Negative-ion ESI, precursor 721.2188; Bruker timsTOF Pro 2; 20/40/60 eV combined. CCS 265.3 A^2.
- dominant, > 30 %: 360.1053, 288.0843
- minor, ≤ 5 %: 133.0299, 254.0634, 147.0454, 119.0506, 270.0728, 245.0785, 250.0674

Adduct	[2M-H]-
Formula	C19H17F2NO4
Smiles	O=C(O)CCN(Cc1ccc(F)c(F)c1)C(=O)C1Cc2ccccc2O1
